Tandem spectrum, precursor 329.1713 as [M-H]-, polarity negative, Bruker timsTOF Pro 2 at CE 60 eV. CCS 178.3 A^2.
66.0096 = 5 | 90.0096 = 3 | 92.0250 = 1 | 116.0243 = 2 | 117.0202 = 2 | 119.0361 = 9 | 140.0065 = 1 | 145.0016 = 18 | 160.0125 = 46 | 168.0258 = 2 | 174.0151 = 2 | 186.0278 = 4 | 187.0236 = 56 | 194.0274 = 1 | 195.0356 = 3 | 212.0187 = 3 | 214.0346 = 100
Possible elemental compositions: C13H28F2N2O3S (-0.9 ppm), C14H21F3N6 (+1.8 ppm), C8H24ClFN10O (-6.5 ppm), C17H28FO3P (+7.8 ppm); 37 CHNOPSFCl formulas within 10 ppm. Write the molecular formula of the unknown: C14H21F3N6. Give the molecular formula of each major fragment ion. 214.0346 C7H3F3N5-, 187.0236 C6H2F3N4-, 119.0361 C5H3N4-. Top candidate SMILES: n12ncnc1nc(C(F)(F)F)cc2NCCN(C(C)C)C(C)C.
